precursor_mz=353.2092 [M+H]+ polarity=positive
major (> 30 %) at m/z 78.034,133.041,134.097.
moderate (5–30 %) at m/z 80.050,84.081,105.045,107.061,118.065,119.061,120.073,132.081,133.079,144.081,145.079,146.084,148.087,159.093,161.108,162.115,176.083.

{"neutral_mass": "352.2012", "candidate_formulas": "C19H24N6O (+2.2 ppm), C18H29ClN4O (-3.0 ppm), C18H28N2O5 (+6.0 ppm); 36 CHNOPSFCl formulas within 10 ppm", "formula": "C19H24N6O", "name": "2-{4-[2-(3-methylpyrrolidin-1-yl)pyridine-4-carbonyl]piperazin-1-yl}pyrazine", "smiles": "CC1CCN(c2cc(C(=O)N3CCN(c4cnccn4)CC3)ccn2)C1", "instrument": "Bruker timsTOF Pro 2", "collision_energy": "60 eV", "ccs": "194.8"}
